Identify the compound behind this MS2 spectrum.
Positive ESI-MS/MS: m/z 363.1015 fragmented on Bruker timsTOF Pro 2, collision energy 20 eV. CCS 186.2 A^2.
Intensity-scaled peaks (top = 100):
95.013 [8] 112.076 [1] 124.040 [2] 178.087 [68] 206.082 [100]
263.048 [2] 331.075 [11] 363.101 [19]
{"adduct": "[M+H]+", "precursor_ion": "C17H19N2O5S+", "fragments": "331.075 C16H15N2O4S+, 206.082 C11H12NO3+, 178.087 C10H12NO2+, 95.013 C5H3O2+", "formula": "C17H18N2O5S", "groups": "ester; amide; methoxy; piperidine; furan; thiophene", "smiles": "COC(=O)c1sccc1NC(=O)C1CCN(C(=O)c2ccco2)CC1", "name": "methyl 3-[1-(furan-2-carbonyl)piperidine-4-amido]thiophene-2-carboxylate"}
